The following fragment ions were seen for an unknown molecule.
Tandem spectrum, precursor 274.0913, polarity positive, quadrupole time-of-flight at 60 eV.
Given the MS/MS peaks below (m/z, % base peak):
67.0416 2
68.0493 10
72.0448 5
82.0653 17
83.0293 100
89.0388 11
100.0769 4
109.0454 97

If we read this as [M+H]+, the neutral should be 274.0913 - 1.0073 = 273.0840 Da.
Accurate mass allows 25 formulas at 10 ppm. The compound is C12H16FNO3S (+1.9 ppm, 5 rings plus double bonds).
Identify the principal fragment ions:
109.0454 C7H6F+, loss of C5H11NO3S; fluorobenzyl
100.0769 C5H10NO+, loss of C7H7FO2S
89.0388 C7H5+, loss of C5H12FNO3S
82.0653 C5H8N+, loss of C7H9FO3S
72.0448 C3H6NO+, loss of C9H11FO2S
68.0493 C4H6N+, loss of C8H11FO3S
Putative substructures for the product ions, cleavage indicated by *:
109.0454 *c1ccc(F)cc1C
100.0769 *N1CCC(O)CC1
89.0388 *c1ccc(*)c(C)c1
82.0653 *C1CCN(*)CC1
ID: Cc1cc(F)ccc1S(=O)(=O)N1CCC(O)CC1  FORMULA: C12H16FNO3S
